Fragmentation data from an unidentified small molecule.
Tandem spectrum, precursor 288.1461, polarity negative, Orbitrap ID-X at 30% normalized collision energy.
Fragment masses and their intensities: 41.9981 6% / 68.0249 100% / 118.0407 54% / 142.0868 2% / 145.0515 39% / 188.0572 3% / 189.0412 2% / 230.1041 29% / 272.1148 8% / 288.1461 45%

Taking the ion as [M-H]-, the neutral mass is 288.1461 + 1.0073 = 289.1534 Da.
Exam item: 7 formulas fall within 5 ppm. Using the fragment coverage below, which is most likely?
C14H27NOS2 -0.1 ppm, 16%
C9H20ClN9 +1.2 ppm, 53%
C14H19N5O2 -1.7 ppm, 100%
C9H19F4N5O +2.8 ppm, 14%
C13H23NO6 +2.9 ppm, 3%
Under C14H19N5O2, m/z 41.9981 reads as CNO-; under C9H20ClN9 it has no valid formula.
Highest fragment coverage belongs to C14H19N5O2, which deviates by -1.7 ppm and has RDBE 8.
Breaking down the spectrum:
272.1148 C13H14N5O2-, loss of CH4
230.1041 C11H12N5O-, loss of C3H6O
188.0572 C8H6N5O-, loss of C6H12O
145.0515 C7H5N4-, loss of C7H13NO2
68.0249 C2H2N3-, loss of C12H16N2O2
41.9981 CNO-, loss of C13H18N4O; cyanate
Rough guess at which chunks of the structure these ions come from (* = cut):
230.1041 *C(C)(C)NC(=O)c1ccc(-n2cncn2)nc1
188.0572 *NC(=O)c1ccc(-n2cncn2)nc1
145.0515 *c1ccc(-n2cncn2)nc1
68.0249 *n1cncn1
Result: N-(3-hydroxy-2,3-dimethylbutan-2-yl)-6-(1H-1,2,4-triazol-1-yl)pyridine-3-carboxamide | C14H19N5O2 | CC(C)(O)C(C)(C)NC(=O)c1ccc(-n2cncn2)nc1
